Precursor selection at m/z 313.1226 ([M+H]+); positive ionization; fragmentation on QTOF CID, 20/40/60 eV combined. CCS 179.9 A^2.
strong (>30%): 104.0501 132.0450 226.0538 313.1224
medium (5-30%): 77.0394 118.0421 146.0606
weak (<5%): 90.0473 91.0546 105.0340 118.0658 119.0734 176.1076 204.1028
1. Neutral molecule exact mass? 312.1144
2. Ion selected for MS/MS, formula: C14H21N2O4S+
3. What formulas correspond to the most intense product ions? 226.0538 C10H12NO3S+, 132.0450 C8H6NO+, 118.0421 C8H6O+, 104.0501 C7H6N+, 77.0394 C6H5+
4. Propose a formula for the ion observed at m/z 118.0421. C8H6O+
5. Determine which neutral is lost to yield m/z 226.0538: C4H9NO
6. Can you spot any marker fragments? 105.0340 = benzoyl, 91.0546 = benzyl/tropylium, 77.0394 = phenyl
7. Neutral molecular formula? C14H20N2O4S
8. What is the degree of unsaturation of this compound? 6
9. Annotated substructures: amide, alcohol, sulfonamide, benzene ring
10. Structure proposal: C(NS(=O)(=O)CC)c1ccc(C(=O)N2CC(C)(O)C2)cc1
